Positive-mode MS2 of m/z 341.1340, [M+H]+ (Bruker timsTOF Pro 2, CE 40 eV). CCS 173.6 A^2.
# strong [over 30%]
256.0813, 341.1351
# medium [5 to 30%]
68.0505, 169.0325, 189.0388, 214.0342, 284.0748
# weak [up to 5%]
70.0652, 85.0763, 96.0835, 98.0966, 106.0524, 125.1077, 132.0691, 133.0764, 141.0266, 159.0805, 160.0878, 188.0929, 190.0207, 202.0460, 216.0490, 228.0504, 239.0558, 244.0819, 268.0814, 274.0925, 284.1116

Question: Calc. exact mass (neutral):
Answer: 340.1259
Question: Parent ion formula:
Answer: C14H16F3N6O+
Question: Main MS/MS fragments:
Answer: 284.0748 C11H9F3N5O+, 268.0814 C11H9F3N5+, 256.0813 C10H9F3N5+, 244.0819 C9H9F3N5+, 214.0342 C7H3F3N5+, 189.0388 C6H4F3N4+, 169.0325 C6H3F2N4+, 68.0505 C4H6N+
Question: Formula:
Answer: C14H15F3N6O
Question: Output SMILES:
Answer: O=C(NC1CC1)C1CCCN1c1ccc2nnc(C(F)(F)F)n2n1
